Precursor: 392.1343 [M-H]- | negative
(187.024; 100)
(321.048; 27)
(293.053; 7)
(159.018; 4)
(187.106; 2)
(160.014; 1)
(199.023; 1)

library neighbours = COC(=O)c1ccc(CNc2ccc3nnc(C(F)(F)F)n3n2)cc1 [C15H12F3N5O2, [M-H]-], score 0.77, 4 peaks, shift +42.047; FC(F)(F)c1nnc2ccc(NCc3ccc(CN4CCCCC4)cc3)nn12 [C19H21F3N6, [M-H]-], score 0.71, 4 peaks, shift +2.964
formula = C18H18F3N5O2
precursor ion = C18H17F3N5O2-
fragments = 187.024 C6H2F3N4-
smiles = CC(C)C(Nc1ccc2nnc(C(F)(F)F)n2n1)c1ccc2c(c1)OCCO2
instrument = Bruker timsTOF Pro 2
collision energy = 40 eV
ccs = 189.6
